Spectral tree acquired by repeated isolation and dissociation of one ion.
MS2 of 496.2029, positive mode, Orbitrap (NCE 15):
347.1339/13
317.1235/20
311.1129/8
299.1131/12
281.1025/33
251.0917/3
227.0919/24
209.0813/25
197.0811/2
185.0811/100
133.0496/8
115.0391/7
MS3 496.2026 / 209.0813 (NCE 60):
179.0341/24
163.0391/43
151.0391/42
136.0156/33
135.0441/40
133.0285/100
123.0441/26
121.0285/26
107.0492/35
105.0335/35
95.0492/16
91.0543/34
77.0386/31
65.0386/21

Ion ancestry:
C20H34NO13+, minus C9H21NO9 gives C11H13O4+
Adduct: [M+NH4]+
Formula: C20H30O13
Class: Organooxygen compounds / Carbohydrates and carbohydrate conjugates
Smiles: COc1cc(OC2OC(COC3OCC(O)C(O)C3O)C(O)C(O)C2O)cc(OC)c1OC
